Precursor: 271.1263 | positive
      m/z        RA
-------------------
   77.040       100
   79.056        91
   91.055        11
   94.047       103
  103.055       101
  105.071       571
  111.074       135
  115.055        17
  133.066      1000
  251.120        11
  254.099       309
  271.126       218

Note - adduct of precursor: [M+H]+. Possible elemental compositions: C10H17F3N2O3 (-0.4 ppm), C6H16F2N8S (+1.3 ppm), C8H22N4O2S2 (+2.2 ppm), C11H21F2O3P (-2.3 ppm), C13H16F2N2O2 (+3.8 ppm); 22 CHNOPSFCl formulas within 10 ppm. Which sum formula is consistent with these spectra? C13H16F2N2O2. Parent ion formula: C13H17F2N2O2+. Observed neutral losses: H3N (ammonia) to 254.099. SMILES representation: O=C(NCC(F)(F)CN)C1CCOc2ccccc21. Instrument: Bruker timsTOF Pro 2. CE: stepped 20/40/60 eV. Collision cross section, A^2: 160.5.
